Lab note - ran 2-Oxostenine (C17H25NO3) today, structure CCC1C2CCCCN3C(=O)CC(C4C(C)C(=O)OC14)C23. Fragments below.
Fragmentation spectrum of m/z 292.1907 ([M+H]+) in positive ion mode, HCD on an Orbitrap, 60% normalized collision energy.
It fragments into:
       m/z  Rel. Int. annotation
   292.191       1000 C17H26NO3+
   204.138        123  C13H18NO+
   159.116        192    C12H15+
   147.117        103    C11H15+
   145.101        222    C11H13+
   133.101        223    C10H13+
   131.085        230    C10H11+
   121.101        102     C9H13+
   119.085        331     C9H11+
   117.070        144
   107.085        233     C8H11+
   105.069        263      C8H9+
    93.070        218      C7H9+
    91.054        176      C7H7+
    84.080        179    C5H10N+
    81.070        155      C6H9+
    79.054        120      C6H7+
    70.065        418     C4H8N+
    67.054        150      C5H7+
    55.054        177      C4H7+
